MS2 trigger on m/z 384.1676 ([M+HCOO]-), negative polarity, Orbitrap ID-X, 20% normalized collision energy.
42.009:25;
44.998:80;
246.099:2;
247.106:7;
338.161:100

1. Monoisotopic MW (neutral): 339.1695
2. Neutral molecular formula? C18H21N5O2
3. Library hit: N-[4-(benzyloxy)-3-ethoxybenzyl]-1-methyl-1H-tetrazol-5-amine
4. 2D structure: N(Cc1ccc(OCc2ccccc2)c(OCC)c1)c1nnnn1C
